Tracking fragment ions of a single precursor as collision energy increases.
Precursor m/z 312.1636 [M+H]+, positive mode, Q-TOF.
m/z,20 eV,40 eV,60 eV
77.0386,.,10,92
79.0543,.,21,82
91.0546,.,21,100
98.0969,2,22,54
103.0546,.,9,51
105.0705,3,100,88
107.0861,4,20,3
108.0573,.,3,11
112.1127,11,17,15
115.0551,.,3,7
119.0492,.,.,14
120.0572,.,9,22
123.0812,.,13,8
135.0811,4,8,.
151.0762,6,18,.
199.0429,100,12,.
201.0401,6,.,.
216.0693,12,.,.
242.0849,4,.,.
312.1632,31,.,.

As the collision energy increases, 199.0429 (C9H11O3S+) gives way to 91.0546 (C7H7+) as the dominant ion.
Question: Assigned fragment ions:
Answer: 216.0693 C9H14NO3S+; 199.0429 C9H11O3S+; 123.0812 C8H11O+; 120.0572 C8H8O+; 119.0492 C8H7O+; 112.1127 C7H14N+; 107.0861 C8H11+; 105.0705 C8H9+
Question: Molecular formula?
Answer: C16H25NO3S
Question: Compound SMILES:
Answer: COc1cc(C)c(C)cc1S(=O)(=O)N1C(C)CCCC1C
